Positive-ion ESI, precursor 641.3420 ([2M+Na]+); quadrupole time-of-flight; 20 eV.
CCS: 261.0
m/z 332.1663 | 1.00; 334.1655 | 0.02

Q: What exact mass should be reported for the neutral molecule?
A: 309.1763
Q: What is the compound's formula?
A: C17H27NO2S
Q: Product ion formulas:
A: 332.1663 C17H27NNaO2S+
Q: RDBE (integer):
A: 5
